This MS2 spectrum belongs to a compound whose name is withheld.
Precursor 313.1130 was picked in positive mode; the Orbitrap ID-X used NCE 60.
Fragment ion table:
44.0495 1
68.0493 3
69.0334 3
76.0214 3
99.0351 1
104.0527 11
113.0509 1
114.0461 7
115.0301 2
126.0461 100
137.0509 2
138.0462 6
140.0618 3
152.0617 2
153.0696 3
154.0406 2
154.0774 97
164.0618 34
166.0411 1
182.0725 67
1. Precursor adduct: [M+H]+
2. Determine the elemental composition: C13H17FN4O2S
3. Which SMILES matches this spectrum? O=C(C1CN(c2ncc(F)cn2)CCO1)N1CCSCC1
